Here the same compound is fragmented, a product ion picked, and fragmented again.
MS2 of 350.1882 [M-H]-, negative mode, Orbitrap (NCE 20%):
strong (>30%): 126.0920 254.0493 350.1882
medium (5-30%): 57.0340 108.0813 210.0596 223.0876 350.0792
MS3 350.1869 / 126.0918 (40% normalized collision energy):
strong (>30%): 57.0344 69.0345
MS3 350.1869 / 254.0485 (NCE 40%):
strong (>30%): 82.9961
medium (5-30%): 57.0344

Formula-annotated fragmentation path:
C21H24N3O2-, minus C14H12N2O gives C7H12NO-
{"formula": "C21H25N3O2", "smiles": "Cc1ccc(Cc2ccccn2)cc1NC(=O)N1CCOC2(CCC2)C1"}
